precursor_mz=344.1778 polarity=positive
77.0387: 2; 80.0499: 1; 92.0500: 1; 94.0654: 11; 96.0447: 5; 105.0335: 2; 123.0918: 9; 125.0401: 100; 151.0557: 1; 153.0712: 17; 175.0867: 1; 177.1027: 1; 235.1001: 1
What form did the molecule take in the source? [M+H]+
Composition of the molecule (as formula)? C19H22FN3O2
Label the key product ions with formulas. 153.0712 C9H10FO+; 125.0401 C7H6FO+; 94.0654 C6H8N+
SMILES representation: CCOc1ccc(CNC2CC(=O)N(C)C2c2cccnc2)cc1F
Name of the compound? (4R,5S)-4-{[(4-ethoxy-3-fluorophenyl)methyl]amino}-1-methyl-5-(pyridin-3-yl)pyrrolidin-2-one
Which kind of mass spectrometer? Bruker timsTOF Pro 2
Which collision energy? 40 eV
CCS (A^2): 177.6
